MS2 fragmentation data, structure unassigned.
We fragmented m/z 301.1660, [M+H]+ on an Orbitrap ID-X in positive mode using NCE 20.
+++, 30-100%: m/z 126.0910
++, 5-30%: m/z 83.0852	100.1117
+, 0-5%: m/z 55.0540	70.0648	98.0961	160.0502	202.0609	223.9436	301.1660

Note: [M+H]+ assumed; M = 301.1660 - 1.0073 = 300.1587 Da.
Exam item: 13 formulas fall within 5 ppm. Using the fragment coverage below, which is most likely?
C16H20N4O2 +0.3 ppm, 99%
C8H24N6O4S +2.5 ppm, 19%
C13H21FN4O3 -3.5 ppm, 96%
C11H20F4N4O +4.7 ppm, 96%
Looks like C16H20N4O2 is the answer: fragments fit, +0.3 ppm, RDBE 9.
So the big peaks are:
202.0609 C10H8N3O2+, loss of C6H13N
126.0910 C7H12NO+, loss of C9H9N3O
100.1117 C6H14N+, loss of C10H7N3O2
98.0961 C6H12N+, loss of C10H9N3O2
83.0852 C6H11+, loss of C10H10N4O2
55.0540 C4H7+, loss of C12H14N4O2
Everything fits Cc1nc(-c2ccccc2NC(=O)N2CCCCCC2)no1, a C16H20N4O2 molecule.
